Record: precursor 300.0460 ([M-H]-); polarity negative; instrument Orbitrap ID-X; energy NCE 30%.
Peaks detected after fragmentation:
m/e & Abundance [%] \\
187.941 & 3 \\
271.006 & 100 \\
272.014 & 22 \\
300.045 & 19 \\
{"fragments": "272.014 C11H11ClNO3S-; 271.006 C11H10ClNO3S-", "neutral_losses": "C2H4 (ethylene) to 272.014", "formula": "C13H16ClNO3S", "groups": "phenol, benzene ring, morpholine, aryl chloride", "smiles": "CCOc1cc(C(=S)N2CCOCC2)cc(Cl)c1O"}
